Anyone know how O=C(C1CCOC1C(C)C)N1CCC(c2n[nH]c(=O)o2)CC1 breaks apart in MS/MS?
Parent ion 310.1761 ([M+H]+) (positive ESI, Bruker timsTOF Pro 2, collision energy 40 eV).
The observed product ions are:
> 30 %: 95.0859 [C7H11+], 170.0933 [C7H12N3O2+], 292.1664 [C15H22N3O3+]
5–30 %: 84.0809 [C5H10N+], 93.0704 [C7H9+], 109.0765 [C6H9N2+], 112.0761 [C6H10NO+], 123.0807 [C8H11O+], 125.0721 [C6H9N2O+], 152.0824 [C7H10N3O+], 153.0663 [C7H9N2O2+], 168.0773 [C7H10N3O2+], 193.0974, 196.0724 [C8H10N3O3+], 236.1035 [C11H14N3O3+], 249.1606
CCS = 174.1
